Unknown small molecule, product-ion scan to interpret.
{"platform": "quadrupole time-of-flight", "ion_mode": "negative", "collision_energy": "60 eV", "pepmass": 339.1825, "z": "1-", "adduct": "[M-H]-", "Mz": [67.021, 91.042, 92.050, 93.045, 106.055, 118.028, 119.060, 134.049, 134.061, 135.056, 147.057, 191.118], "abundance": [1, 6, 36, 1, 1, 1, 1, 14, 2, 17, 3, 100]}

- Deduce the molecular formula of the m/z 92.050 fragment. C6H6N-
- Neutral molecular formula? C19H24N4O2
- Unsaturation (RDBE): 10
- Resolved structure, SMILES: c1(C(=O)NC(C)(C)C)cccc(NC(=O)C2CCn3cncc3C2)c1
